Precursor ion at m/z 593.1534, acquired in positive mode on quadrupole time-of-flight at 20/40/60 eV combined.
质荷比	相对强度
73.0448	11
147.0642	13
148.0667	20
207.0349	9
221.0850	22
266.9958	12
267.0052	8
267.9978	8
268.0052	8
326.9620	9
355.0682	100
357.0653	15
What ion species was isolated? [2M+Na]+
What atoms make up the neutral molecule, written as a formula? C13H13F2NO4
Hydrogen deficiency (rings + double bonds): 7
Structure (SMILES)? O(C)C1(C(=O)O)CCN(C(=O)c2cc(F)cc(F)c2)C1
Identify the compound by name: 1-(3,5-difluorobenzoyl)-3-methoxypyrrolidine-3-carboxylic acid
